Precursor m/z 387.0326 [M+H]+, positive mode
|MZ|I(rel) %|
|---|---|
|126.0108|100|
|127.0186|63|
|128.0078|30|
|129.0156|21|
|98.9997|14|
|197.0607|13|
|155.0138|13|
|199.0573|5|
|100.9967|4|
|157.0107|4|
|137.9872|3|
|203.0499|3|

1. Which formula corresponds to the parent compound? C16H16Cl2N2O3S
2. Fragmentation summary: 126.0108 C6H5ClN+
3. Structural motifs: amide, aniline nitrogen, sulfonamide, benzene ring, aryl chloride
4. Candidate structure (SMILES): CC(C)NC(=O)c1ccc(Cl)c(S(=O)(=O)Nc2ccc(Cl)cc2)c1
5. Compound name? 4-chloro-3-[(4-chlorophenyl)sulfamoyl]-N-(propan-2-yl)benzamide
6. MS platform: Bruker timsTOF Pro 2
7. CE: 40 eV
8. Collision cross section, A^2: 185.0
